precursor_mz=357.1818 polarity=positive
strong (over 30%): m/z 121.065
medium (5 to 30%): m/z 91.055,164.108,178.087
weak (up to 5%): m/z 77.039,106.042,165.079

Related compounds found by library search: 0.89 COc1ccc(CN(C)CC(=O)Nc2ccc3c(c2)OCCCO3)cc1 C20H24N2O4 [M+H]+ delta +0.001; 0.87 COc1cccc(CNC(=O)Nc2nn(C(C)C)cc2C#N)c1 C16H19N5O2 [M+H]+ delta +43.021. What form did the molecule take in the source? [M+H]+. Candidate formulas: C20H24N2O4 (+2.6 ppm), C14H26F2N2O6 (-3.8 ppm), C15H30F2N2OS2 (-6.3 ppm); 57 CHNOPSFCl formulas within 10 ppm. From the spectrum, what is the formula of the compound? C20H24N2O4. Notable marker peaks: 91.055 = benzyl/tropylium, 77.039 = phenyl. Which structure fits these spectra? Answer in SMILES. COc1cccc(CN(C)CC(=O)Nc2ccc3c(c2)OCCCO3)c1. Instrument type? Bruker timsTOF Pro 2. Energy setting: 40 eV. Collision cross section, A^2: 189.7.
